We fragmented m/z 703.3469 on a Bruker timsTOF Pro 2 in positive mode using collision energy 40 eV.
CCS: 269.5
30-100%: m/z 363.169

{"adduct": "[2M+Na]+", "neutral_mass": "340.1787", "formula": "C20H24N2O3", "fragments": "363.169 C20H24N2NaO3+"}
